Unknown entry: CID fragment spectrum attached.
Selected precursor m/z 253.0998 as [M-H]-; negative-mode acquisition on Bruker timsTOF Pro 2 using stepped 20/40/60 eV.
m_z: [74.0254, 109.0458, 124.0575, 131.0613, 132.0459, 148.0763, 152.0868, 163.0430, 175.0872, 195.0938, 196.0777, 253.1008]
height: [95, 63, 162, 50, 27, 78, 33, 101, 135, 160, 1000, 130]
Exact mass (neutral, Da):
254.1067
Precursor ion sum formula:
C12H14FN2O3-
Main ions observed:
196.0777 C10H11FNO2-, 195.0938 C10H12FN2O-, 175.0872 C10H11N2O-, 124.0575 C7H7FN-, 74.0254 C2H4NO2-
m/z 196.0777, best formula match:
C10H11FNO2-
Neutral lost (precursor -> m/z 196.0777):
C2H3NO
Formula:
C12H15FN2O3
Unsaturation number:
6
Predicted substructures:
amide; benzene ring; aryl fluoride
Report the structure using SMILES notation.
Cc1ccc(F)c(OCC(=O)NC(C)C(N)=O)c1
